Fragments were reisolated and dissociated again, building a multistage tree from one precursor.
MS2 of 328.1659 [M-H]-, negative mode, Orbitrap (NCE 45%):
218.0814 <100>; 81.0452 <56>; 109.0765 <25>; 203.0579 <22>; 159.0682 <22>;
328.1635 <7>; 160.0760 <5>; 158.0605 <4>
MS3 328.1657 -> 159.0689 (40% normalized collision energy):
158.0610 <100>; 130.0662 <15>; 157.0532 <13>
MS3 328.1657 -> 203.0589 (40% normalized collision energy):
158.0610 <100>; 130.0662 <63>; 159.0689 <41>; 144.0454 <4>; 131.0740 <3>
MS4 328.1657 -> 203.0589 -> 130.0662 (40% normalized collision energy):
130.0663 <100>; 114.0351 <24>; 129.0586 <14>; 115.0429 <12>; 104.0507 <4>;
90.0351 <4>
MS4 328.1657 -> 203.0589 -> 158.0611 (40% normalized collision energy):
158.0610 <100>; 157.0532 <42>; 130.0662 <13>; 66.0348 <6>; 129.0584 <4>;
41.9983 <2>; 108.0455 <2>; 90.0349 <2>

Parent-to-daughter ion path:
C18H22N3O3- -(C8H13N2O2)-> C10H9NO-
C18H22N3O3- -(C7H13N2)-> C11H9NO3- -(C2HO3)-> C9H8N-
C18H22N3O3- -(C7H13N2)-> C11H9NO3- -(CHO2)-> C10H8NO-
1. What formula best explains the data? C18H23N3O3
2. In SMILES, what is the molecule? CCn1cc(C2C(C(=O)OC)=C(C)NC3=C2C(=O)CCC3)c(C)n1
